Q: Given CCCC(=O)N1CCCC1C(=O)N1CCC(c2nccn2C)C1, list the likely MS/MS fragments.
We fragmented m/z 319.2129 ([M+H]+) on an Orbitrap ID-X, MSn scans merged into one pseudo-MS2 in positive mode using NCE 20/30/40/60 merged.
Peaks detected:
• 70.0650 55.1 "C4H8N+"
• 95.0603 27.1 "C5H7N2+"
• 123.0915 100.0 "C7H11N2+"
• 140.1069 13.5 "C8H14NO+"
• 152.1181 52.7 "C8H14N3+"
• 319.2134 8.9 "C17H27N4O2+"
